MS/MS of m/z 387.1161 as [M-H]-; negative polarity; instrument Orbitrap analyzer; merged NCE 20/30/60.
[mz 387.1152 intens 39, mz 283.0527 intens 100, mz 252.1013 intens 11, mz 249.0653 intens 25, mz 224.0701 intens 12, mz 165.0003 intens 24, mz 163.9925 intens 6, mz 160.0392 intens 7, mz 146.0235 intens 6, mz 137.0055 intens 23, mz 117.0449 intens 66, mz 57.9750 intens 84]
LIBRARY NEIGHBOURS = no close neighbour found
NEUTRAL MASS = 388.1245
CANDIDATE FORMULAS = C23H20N2O2S (-3.0 ppm), C15H18F6N2O3 (+3.1 ppm), C14H27F2N2O2PS2 (+3.6 ppm), C9H20F4N4O8 (+4.3 ppm), C15H21FN4O5S (+4.4 ppm); 79 CHNOPSFCl formulas within 5 ppm
FORMULA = C23H20N2O2S
SMILES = Oc1ccc(-c2csc(=Nc3ccccc3)n2CCc2ccccc2)c(O)c1
